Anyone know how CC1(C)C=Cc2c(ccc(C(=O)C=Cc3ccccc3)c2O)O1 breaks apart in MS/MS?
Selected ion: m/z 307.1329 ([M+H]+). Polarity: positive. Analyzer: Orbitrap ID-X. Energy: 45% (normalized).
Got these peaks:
strong (>30%): 203.0704 [C12H11O3+]
medium (5-30%): 131.0492 [C9H7O+] 161.0235 [C9H5O3+] 103.0541 [C8H7+] 185.0599 [C12H9O2+] 161.0597 [C10H9O2+] 147.0804 [C10H11O+] 149.0236
weak (<5%): 175.0755 [C11H11O2+] 163.0391 [C9H7O3+] 175.0390 [C10H7O3+] 129.0698 [C10H9+] 151.0392
